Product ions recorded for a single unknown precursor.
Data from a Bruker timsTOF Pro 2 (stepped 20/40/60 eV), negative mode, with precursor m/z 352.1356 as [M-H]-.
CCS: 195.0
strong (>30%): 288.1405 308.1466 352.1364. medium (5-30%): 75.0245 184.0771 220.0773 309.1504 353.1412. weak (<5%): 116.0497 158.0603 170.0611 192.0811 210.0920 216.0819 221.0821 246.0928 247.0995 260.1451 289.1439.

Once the [M-H]- adduct is accounted for, M = 352.1356 + 1.0073 = 353.1429 Da.
Note: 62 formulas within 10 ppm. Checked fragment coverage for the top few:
C21H20FNO3 +0.4 ppm, 91%
C11H18F3N7O3 +1.6 ppm, 91%
C11H21F2N7O2S -4.7 ppm, 91%
C21H23NO2S -5.9 ppm, 91%
Fragment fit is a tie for C21H20FNO3 and C11H18F3N7O3. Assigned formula C21H20FNO3 (+0.4 ppm, RDBE 12).
Fragment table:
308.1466 C20H19FNO-, loss of carbon dioxide (CO2)
220.0773 C15H10NO-, loss of C6H9FO2
184.0771 C12H10NO-, loss of C9H9FO2
75.0245 C6H3-, loss of C15H16FNO3
Fragment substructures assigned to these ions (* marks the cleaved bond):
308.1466 *c1ccc(C(=O)N2CC(c3ccccc3)C3CCCC32)c(F)c1
75.0245 *c1ccccc1
Our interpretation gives 3-fluoro-4-{3-phenyl-octahydrocyclopenta[b]pyrrole-1-carbonyl}benzoic acid (C21H20FNO3): c1cccc(C2CN(C(=O)c3ccc(C(=O)O)cc3F)C3CCCC23)c1
Chiral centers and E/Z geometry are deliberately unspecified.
